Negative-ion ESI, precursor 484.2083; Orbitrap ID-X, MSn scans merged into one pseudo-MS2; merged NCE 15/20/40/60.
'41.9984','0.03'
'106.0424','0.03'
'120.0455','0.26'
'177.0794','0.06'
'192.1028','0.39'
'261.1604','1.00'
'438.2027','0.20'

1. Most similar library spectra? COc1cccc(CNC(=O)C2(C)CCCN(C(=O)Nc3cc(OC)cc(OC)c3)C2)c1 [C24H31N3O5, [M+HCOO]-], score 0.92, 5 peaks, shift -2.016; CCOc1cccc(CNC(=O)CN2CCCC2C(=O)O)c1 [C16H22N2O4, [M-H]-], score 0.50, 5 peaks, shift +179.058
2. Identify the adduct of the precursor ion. [M+HCOO]-
3. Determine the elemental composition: C24H29N3O5
4. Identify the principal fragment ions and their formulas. 261.1604 C15H21N2O2-, 192.1028 C11H14NO2-, 120.0455 C7H6NO-
5. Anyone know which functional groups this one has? amide; methoxy; urea; benzene ring; piperidine
6. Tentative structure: COc1cccc(CNC(=O)C2(C)CCCN(C(=O)Nc3ccc4c(c3)OCCO4)C2)c1
7. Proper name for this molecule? N1-(2,3-DIHYDRO-1,4-BENZODIOXIN-6-YL)-N3-[(3-METHOXYPHENYL)METHYL]-3-METHYLPIPERIDINE-1,3-DICARBOXAMIDE
